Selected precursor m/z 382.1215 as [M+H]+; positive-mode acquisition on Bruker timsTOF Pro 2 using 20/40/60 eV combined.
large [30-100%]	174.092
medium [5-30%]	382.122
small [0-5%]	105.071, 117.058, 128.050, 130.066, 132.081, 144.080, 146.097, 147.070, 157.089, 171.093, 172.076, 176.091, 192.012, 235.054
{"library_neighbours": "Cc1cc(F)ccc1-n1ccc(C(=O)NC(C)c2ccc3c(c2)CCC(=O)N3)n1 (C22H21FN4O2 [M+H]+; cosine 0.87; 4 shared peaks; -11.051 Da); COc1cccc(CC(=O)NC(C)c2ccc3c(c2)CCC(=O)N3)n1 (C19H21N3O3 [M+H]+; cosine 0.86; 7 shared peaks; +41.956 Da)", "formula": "C20H19N3O3S", "smiles": "Cc1oc(-c2cccs2)nc1C(=O)NC(C)c1ccc2c(c1)CCC(=O)N2"}
